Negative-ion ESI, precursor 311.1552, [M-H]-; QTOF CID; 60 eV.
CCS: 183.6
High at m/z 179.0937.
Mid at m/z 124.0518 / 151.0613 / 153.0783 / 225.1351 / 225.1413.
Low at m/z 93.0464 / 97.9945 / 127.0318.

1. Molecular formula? C14H24N4O2S
2. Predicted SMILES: CCc1cnc(NC(=O)N2CCN(C(CC)CO)CC2)s1
